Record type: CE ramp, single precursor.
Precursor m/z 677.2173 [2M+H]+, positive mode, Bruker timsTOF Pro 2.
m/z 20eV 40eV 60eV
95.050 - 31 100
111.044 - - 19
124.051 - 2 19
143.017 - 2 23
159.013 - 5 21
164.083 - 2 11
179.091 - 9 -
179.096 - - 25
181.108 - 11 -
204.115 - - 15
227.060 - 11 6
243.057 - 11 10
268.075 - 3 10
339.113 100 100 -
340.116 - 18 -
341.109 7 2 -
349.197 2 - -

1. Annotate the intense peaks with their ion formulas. 164.083 C8H10N3O+; 143.017 C6H7O2S+; 124.051 C5H6N3O+; 95.050 C6H7O+
2. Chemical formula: C14H18N4O4S
3. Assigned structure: c1cc(N2CCC(NS(=O)(=O)c3cc(C)oc3C)C2=O)nn1C
